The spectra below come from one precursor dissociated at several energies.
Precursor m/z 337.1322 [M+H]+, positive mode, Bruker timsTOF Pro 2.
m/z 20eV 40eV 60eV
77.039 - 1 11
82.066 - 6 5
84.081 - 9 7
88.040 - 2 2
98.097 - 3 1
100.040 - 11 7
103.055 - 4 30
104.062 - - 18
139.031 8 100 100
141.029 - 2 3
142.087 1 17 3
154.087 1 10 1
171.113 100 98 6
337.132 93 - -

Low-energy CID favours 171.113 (C8H15N2O2+), whereas high-energy CID favours 139.031 (C8H8Cl+).
{"formula": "C17H21ClN2O3", "smiles": "Cc1ccc(CC(=O)N2CCC(CN3CCOC3=O)C2)c(Cl)c1"}
